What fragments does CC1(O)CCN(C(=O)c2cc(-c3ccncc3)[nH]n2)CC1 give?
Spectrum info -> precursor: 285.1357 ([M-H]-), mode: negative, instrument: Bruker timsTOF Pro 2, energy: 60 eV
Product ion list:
- Major [30-100%]: 144.0564 [C8H6N3-]
- Moderate [5-30%]: 65.0157 [C3HN2-] / 116.0497
- Minor [0-5%]: 103.0302 / 145.0664 / 199.0658
CCS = 173.0
